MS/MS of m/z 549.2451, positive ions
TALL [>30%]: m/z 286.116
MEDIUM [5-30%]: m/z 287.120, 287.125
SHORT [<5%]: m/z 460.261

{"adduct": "[2M+Na]+", "neutral_mass": "263.1270", "formula": "C13H17N3O3", "precursor_ion": "C26H34N6NaO6+", "fragments": "286.116 C13H17N3NaO3+", "instrument": "Bruker timsTOF Pro 2", "collision_energy": "20 eV", "ccs": "280.8"}
